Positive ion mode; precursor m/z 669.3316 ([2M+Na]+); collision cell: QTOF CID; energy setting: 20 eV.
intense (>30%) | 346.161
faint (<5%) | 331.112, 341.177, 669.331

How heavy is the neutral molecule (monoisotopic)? 323.1708
Provide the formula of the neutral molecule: C15H24F3NO3
